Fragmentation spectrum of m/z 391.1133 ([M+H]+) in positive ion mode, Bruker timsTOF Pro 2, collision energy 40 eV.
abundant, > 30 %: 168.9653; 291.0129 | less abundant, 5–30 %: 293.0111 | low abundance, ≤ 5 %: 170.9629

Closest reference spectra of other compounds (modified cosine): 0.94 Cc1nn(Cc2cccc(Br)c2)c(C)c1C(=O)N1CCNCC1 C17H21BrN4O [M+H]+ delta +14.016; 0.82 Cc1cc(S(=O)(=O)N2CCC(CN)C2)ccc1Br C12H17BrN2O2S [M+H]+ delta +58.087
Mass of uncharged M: 390.1055
Candidate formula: C18H23BrN4O
Peak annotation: 291.0129 C13H12BrN2O+; 168.9653 C7H6Br+
RDBE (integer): 9
What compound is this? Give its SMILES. Cc1nn(Cc2cccc(Br)c2)c(C)c1C(=O)N1CCCC(N)C1
